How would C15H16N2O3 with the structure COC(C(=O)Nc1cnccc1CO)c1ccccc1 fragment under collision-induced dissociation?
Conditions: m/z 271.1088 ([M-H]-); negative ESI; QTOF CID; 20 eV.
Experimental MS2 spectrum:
dominant [over 30%]: [121.0668 165.0555 256.0854 271.1090]
intermediate [5 to 30%]: [121.0413 149.0358 269.0919]
minor [up to 5%]: [93.0459]
CCS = 173.5
